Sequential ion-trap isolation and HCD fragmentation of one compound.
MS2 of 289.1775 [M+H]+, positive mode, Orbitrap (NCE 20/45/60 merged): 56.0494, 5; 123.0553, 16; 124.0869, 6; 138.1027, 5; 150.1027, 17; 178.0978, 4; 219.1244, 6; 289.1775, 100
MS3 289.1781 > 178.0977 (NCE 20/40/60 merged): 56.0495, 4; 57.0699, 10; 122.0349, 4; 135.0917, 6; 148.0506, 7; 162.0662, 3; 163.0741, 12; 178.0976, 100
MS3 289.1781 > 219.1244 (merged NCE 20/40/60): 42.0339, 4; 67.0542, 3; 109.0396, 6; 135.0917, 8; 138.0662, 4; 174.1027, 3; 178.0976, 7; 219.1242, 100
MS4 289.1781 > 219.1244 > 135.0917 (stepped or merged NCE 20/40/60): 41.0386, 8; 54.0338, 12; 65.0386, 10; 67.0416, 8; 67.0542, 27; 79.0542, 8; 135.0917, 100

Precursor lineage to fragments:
C14H21N6O+ -(C5H9N3)-> C9H12N3O+
FORMULA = C14H20N6O
SMILES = COc1nc(C)cc(N2CCC(c3nncn3C)CC2)n1
